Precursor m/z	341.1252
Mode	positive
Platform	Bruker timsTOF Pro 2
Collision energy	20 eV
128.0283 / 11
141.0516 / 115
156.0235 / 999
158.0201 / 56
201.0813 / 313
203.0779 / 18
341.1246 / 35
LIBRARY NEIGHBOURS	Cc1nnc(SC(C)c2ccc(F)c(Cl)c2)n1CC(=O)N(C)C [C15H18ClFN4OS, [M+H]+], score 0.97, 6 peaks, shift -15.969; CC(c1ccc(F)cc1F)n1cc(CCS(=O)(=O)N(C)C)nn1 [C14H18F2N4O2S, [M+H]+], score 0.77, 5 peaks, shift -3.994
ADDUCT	[M+H]+
CANDIDATE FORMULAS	C15H18F2N4OS (+2.9 ppm), C16H21ClN2O4 (-3.1 ppm), C11H17N8O3P (+5.3 ppm), C11H25N4O2PS2 (+6.7 ppm), C15H15F3N4O2 (+9.4 ppm); 70 CHNOPSFCl formulas within 10 ppm
FORMULA	C15H18F2N4OS
FRAGMENTS	201.0813 C7H13N4OS+, 141.0516 C8H7F2+
GROUPS	amide, thioether, benzene ring, aryl fluoride
SMILES	Cc1nnc(SC(C)c2ccc(F)cc2F)n1CC(=O)N(C)C
